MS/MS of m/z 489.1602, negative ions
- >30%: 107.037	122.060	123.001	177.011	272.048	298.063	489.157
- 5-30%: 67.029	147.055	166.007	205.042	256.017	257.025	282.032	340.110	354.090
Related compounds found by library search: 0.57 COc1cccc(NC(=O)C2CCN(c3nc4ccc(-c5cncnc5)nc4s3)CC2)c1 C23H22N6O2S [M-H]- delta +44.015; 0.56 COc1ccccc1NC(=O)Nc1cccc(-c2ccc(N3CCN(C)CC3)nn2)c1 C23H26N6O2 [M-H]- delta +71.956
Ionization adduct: [M-H]-
Neutral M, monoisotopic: 490.1675
Candidate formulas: C26H26N4O4S (0.0 ppm), C27H19FN8O (+1.8 ppm), C17H25F3N10S2 (+3.6 ppm), C24H25F3N4O2S (+5.0 ppm); 189 CHNOPSFCl formulas within 5 ppm
Formula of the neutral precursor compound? C26H26N4O4S
What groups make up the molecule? amide, methoxy, benzene ring, piperidine, thiophene, pyrimidine
What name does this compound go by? N-(3-METHOXYPHENYL)-1-[3-(3-METHOXYPHENYL)-4-OXO-3H,4H-THIENO[3,2-D]PYRIMIDIN-2-YL]PIPERIDINE-3-CARBOXAMIDE
What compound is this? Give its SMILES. COc1cccc(NC(=O)C2CCCN(c3nc4ccsc4c(=O)n3-c3cccc(OC)c3)C2)c1
Instrument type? Orbitrap ID-X
Which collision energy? merged NCE 20/45/60
